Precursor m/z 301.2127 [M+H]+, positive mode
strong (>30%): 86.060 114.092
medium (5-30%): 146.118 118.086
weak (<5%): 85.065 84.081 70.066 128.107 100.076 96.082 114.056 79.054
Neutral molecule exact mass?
300.2049
Possible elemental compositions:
C15H28N2O4 (+1.7 ppm), C13H25FN6O (-6.5 ppm), C8H25FN8O3 (+6.9 ppm), C15H28F4O (-7.3 ppm), C15H29ClN4 (-8.8 ppm); 9 CHNOPSFCl formulas within 10 ppm
MolecularFormula:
C15H28N2O4
Which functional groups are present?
amide, methoxy, morpholine
Give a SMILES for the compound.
C1OCCN(C(=O)C(C)NC(=O)C(C)(C)C)C1CCOC
Instrument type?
Bruker timsTOF Pro 2
Energy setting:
60 eV
Collision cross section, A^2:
169.6
